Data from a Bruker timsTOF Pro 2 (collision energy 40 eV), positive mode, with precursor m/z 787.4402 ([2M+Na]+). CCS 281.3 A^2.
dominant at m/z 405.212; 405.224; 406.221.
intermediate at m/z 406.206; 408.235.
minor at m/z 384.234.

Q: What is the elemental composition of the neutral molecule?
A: C23H30N2O3
Q: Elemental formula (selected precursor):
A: C46H60N4NaO6+
